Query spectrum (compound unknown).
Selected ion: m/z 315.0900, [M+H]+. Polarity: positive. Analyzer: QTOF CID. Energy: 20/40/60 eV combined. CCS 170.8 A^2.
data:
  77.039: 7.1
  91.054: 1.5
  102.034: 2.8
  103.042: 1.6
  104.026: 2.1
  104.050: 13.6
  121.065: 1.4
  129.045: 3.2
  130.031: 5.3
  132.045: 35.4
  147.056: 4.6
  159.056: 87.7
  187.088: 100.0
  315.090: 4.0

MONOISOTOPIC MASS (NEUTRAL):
314.0822
Molecular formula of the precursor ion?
C17H16ClN2O2+
Note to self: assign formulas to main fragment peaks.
159.056 C9H7N2O+; 147.056 C8H7N2O+; 129.045 C8H5N2+; 77.039 C6H5+
Peak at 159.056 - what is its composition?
C9H7N2O+
Which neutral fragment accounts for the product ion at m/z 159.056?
C8H9ClO
Diagnostic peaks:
77.039 = phenyl
Deduce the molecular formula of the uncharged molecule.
C17H15ClN2O2
RDBE:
11
Functional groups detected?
benzene ring; aryl chloride
Compound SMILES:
O=c1c2ccccc2cnn1CCCOc1ccc(Cl)cc1
Substance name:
2-[3-(4-chlorophenoxy)propyl]-1,2-dihydrophthalazin-1-one
